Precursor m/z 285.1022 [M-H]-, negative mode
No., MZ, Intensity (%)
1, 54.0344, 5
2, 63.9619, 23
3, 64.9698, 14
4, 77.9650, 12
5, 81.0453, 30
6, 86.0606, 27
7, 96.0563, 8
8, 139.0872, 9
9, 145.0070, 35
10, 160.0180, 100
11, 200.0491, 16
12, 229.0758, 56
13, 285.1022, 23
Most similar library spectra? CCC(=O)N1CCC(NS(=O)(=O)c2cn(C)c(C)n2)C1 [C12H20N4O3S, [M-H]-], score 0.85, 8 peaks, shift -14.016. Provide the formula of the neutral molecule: C11H18N4O3S. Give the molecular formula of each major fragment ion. 229.0758 C8H13N4O2S-; 200.0491 C7H10N3O2S-; 160.0180 C4H6N3O2S-; 145.0070 C4H5N2O2S-; 86.0606 C4H8NO-; 81.0453 C4H5N2-; 64.9698 HO2S-; 63.9619 O2S-. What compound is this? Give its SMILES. CCC(=O)N1CCC(NS(=O)(=O)c2ccnn2C)C1. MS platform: Orbitrap ID-X. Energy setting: NCE 45%.
